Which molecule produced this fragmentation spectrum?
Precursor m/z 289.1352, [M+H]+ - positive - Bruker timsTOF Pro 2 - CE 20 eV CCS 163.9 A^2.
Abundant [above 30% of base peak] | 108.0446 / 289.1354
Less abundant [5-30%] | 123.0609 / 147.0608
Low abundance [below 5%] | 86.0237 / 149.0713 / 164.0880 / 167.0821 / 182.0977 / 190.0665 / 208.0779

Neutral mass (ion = [M+H]+): 289.1352 - 1.0073 = 288.1279 Da.
Entry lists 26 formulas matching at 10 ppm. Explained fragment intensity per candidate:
C16H17FN2O2 +1.8 ppm, 100%
C13H18F2N2O3 -2.2 ppm, 89%
C9H14F2N8O +7.1 ppm, 91%
C13H21FN2O2S -9.9 ppm, 89%
Formula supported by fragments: C16H17FN2O2, +1.8 ppm, RDBE 9.
Fragments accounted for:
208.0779 C11H11FNO2+, loss of C5H7N
147.0608 C10H8F+, loss of C6H10N2O2
123.0609 C8H8F+, loss of C8H10N2O2
108.0446 C6H6NO+, loss of C10H12FNO
86.0237 C3H4NO2+, loss of C13H14FN
Product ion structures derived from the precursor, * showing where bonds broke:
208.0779 *C(=O)N1CC(O)CC1c1ccc(F)cc1
123.0609 *CC(*)c1ccc(F)cc1
108.0446 *C(=O)c1cc[nH]c1C
The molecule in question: 5-(4-fluorophenyl)-1-(2-methyl-1H-pyrrole-3-carbonyl)pyrrolidin-3-ol (C16H17FN2O2), SMILES Cc1[nH]ccc1C(=O)N1CC(O)CC1c1ccc(F)cc1.
